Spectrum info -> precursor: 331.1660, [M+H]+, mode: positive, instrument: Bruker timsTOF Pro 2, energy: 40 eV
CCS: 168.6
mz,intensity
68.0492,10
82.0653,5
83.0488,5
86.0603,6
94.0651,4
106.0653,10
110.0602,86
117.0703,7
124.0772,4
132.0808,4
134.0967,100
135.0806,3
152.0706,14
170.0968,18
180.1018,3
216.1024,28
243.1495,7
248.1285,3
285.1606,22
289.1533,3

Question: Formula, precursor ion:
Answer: C18H23N2O4+
Question: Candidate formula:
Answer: C18H22N2O4
Question: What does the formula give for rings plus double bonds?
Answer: 9
Question: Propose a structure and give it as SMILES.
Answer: Cc1noc(C)c1CCC(=O)Nc1ccc(C(C)(C)C(=O)O)cc1
